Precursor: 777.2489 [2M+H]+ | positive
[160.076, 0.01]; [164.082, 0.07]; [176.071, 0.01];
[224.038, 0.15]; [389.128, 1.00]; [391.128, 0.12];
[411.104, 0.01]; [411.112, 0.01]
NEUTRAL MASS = 388.1205
FORMULA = C18H20N4O4S
FRAGMENTS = 389.128 C18H21N4O4S+; 224.038 C10H10NO3S+; 164.082 C8H10N3O+
GROUPS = lactam; sulfonamide; benzene ring; pyrimidine
SMILES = Cn1cnc2c(c1=O)CCN(S(=O)(=O)c1ccc(N3CCCC3=O)cc1)C2
INSTRUMENT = Bruker timsTOF Pro 2
COLLISION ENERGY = stepped 20/40/60 eV
CCS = 259.3
